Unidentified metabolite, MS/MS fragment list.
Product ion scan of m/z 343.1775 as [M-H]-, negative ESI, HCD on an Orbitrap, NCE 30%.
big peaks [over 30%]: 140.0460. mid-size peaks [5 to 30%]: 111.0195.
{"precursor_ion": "C18H23N4O3-", "fragments": "140.0460 C5H6N3O2-; 111.0195 C4H3N2O2-", "formula": "C18H24N4O3", "rdbe": "9", "smiles": "CCc1ccc(C(NC(=O)N2CC3(C2)NC(=O)NC3=O)C(C)C)cc1"}
